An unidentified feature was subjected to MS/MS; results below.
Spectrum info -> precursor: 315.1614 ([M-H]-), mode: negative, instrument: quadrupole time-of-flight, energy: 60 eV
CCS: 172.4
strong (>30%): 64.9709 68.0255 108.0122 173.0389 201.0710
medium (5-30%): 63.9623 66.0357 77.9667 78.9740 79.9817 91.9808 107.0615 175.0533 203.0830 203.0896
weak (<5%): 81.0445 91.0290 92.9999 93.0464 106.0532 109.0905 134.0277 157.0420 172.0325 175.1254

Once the [M-H]- adduct is accounted for, M = 315.1614 + 1.0073 = 316.1687 Da.
Got 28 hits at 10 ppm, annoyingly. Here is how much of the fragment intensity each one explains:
C12H24N6O2S +1.7 ppm, 93%
C13H25N4O3P +7.1 ppm, 71%
C12H21FN6O3 +8.7 ppm, 75%
Annotation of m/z 64.9709 as HO2S- requires C12H24N6O2S; C12H21FN6O3 cannot supply it.
Selected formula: C12H24N6O2S (error +1.7 ppm, RDBE 4).
Key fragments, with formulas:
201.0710 C8H13N2O2S-, loss of C4H10N4
173.0389 C6H9N2O2S-, loss of C6H14N4
108.0122 C2H6NO2S-, loss of C10H17N5
107.0615 C6H7N2-, loss of C6H16N4O2S
91.9808 CH2NO2S-, loss of C11H21N5
79.9817 H2NO2S-, loss of C12H21N5
68.0255 C2H2N3-, loss of C10H21N3O2S
64.9709 HO2S-, loss of C12H22N6
63.9623 O2S-, loss of C12H23N6
Substructures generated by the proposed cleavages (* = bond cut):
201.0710 *C1CN(CCNS(=O)(=O)CC)CC1*
108.0122 *NS(=O)(=O)CC
79.9817 *NS(*)(=O)=O
68.0255 *n1ccnn1
Matched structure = N-{2-[(3R,4S)-3-(dimethylamino)-4-(1H-1,2,3-triazol-1-yl)pyrrolidin-1-yl]ethyl}ethane-1-sulfonamide, C12H24N6O2S, CCS(=O)(=O)NCCN1CC(N(C)C)C(n2ccnn2)C1
